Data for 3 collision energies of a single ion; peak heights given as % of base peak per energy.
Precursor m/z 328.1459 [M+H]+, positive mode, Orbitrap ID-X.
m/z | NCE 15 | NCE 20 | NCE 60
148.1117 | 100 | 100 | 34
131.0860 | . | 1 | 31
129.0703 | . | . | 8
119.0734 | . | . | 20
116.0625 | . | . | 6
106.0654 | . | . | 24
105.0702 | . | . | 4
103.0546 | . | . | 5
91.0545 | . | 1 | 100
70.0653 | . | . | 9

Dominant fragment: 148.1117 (C10H14N+) at low energy, 91.0545 (C7H7+) at high energy.
Molecular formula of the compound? C18H18FN3O2
Connectivity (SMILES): NC(=O)c1cc(NC(=O)NC2(Cc3ccccc3)CC2)ccc1F
